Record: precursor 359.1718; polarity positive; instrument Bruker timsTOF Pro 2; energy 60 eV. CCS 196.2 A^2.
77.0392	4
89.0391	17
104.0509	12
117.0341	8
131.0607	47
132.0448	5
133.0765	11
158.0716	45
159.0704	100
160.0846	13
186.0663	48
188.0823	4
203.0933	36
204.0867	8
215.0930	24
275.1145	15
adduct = [M+H]+
neutral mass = 358.1641
candidate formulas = C18H22N4O4 (+1.2 ppm), C17H26O8 (+4.9 ppm), C15H32ClFN2S2 (-9.6 ppm); 67 CHNOPSFCl formulas within 10 ppm
formula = C18H22N4O4
precursor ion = C18H23N4O4+
smiles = Cc1cc(-n2cncn2)ccc1C(=O)N(CCC(=O)O)C1CCOCC1
